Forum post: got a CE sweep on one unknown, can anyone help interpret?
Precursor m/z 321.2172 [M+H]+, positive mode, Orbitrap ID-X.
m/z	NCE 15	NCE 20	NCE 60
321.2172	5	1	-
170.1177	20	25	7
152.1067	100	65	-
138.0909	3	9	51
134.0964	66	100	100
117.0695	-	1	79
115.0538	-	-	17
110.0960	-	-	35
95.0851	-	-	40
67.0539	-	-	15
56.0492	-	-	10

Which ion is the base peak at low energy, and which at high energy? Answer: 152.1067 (C9H14NO+) and 134.0964 (C9H12N+), respectively.
Fragments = 170.1177 C9H16NO2+; 152.1067 C9H14NO+; 138.0909 C8H12NO+; 134.0964 C9H12N+; 117.0695 C9H9+; 115.0538 C9H7+; 110.0960 C7H12N+; 95.0851 C7H11+
Formula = C18H28N2O3
Name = Dap-NE
Smiles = C(O)(c1ccccc1)C(C)NC(=O)C(C)C(OC)C1CCCN1
